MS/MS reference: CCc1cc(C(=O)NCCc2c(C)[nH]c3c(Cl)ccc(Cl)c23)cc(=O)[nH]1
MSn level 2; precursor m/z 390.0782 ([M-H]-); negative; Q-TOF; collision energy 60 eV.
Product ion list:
m=94.030 h=38 [C5H4NO-] / m=94.066 h=20 [C6H8N-] / m=107.038 h=11 / m=120.044 h=10 [C7H6NO-] / m=122.060 h=100 [C7H8NO-] / m=135.068 h=2 / m=162.012 h=15 [C9H5ClN-] / m=165.068 h=3 [C8H9N2O2-] / m=176.028 h=4 [C10H7ClN-] / m=188.033 h=2 / m=197.988 h=34 [C9H6Cl2N-]
CCS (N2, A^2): 185.2
